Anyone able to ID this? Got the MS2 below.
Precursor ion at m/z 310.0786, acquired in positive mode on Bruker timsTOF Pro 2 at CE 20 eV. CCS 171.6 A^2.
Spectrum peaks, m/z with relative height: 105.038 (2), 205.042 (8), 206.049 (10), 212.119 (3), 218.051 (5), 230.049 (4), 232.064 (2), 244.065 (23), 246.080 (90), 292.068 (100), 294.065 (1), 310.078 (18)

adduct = [M+H]+
formula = C14H16ClN3OS
smiles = CC(CS(C)=O)Nc1ccc(-c2ccccc2Cl)nn1
